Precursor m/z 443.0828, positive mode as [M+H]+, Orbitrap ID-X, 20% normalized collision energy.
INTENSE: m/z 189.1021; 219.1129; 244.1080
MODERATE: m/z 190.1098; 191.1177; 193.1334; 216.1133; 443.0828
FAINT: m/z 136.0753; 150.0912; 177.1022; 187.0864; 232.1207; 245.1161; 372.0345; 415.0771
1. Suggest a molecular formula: C19H19BrN6O2
2. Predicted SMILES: COc1ccccc1N1CCN(C(=O)c2nnn(-c3ccc(Br)cc3)n2)CC1
